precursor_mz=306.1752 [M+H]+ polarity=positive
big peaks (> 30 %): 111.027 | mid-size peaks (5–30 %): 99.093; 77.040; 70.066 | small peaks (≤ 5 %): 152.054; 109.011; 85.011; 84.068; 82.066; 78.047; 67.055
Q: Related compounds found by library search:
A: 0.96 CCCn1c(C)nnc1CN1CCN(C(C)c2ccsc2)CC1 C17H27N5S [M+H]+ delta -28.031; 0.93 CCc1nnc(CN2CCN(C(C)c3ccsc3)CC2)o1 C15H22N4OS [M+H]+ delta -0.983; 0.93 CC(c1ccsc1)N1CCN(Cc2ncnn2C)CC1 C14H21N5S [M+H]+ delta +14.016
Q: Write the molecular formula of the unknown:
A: C15H23N5S
Q: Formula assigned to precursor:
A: C15H24N5S+
Q: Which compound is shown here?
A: 1-[(4,5-dimethyl-4H-1,2,4-triazol-3-yl)methyl]-4-[1-(thiophen-3-yl)ethyl]piperazine
Q: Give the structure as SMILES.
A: Cc1nnc(CN2CCN(C(C)c3ccsc3)CC2)n1C
Q: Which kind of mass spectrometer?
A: Bruker timsTOF Pro 2
Q: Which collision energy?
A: 60 eV
Q: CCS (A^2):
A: 168.5
